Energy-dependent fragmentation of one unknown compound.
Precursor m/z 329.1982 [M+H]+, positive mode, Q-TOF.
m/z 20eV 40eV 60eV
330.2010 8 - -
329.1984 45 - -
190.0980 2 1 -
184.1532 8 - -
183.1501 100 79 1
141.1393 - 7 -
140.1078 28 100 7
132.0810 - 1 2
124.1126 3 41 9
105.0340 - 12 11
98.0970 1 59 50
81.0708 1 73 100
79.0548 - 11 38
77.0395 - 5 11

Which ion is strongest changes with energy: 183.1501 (C10H19N2O+) at the low end, 81.0708 (C6H9+) at the high end.
Formula: C18H24N4O2
Smiles: N(C(C)=O)C1CCC(NC(C)c2noc(-c3ccccc3)n2)CC1
